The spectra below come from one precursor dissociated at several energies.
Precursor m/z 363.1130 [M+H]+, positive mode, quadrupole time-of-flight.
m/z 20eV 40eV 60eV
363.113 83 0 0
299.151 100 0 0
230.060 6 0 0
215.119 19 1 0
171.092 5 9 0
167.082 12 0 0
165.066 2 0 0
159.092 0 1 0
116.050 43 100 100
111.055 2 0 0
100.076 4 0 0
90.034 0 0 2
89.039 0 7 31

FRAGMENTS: 167.082 C8H11N2O2+; 116.050 C8H6N+; 89.039 C7H5+
FORMULA: C16H18N4O4S
SMILES: C1(CNS(=O)(=O)Cc2cccc(C#N)c2)CCC(c2nc(C)no2)O1
